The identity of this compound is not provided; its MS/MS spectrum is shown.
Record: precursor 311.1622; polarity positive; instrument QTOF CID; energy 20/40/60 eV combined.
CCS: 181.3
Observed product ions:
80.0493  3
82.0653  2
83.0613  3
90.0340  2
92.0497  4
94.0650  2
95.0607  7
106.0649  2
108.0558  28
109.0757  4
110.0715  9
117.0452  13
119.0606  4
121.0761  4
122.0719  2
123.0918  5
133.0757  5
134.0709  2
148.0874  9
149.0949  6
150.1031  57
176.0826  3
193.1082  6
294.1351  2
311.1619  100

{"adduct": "[M+H]+", "formula": "C16H18N6O", "smiles": "Cc1nc(C(=O)NC2CCN(c3cnn(C)c3)C2)ccc1C#N", "name": "5-cyano-6-methyl-N-[1-(1-methyl-1H-pyrazol-4-yl)pyrrolidin-3-yl]pyridine-2-carboxamide"}
